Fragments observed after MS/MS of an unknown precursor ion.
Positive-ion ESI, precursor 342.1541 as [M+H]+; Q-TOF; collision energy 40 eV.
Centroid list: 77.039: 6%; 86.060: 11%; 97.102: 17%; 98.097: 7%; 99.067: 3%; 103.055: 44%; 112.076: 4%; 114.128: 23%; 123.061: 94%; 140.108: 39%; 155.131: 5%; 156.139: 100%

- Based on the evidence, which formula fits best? C17H24FNO3S
- Connectivity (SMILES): C1CC(C)N(C(=O)CS(=O)(=O)C(C)c2cccc(F)c2)C(C)C1
